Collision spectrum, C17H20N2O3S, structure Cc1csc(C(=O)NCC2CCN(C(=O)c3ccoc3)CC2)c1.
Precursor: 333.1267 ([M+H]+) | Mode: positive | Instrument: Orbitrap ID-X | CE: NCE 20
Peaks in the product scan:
333.1266	999
125.0055	886
98.0963	258
235.1078	190
95.0127	77
192.1018	74
265.1003	30
180.0656	27
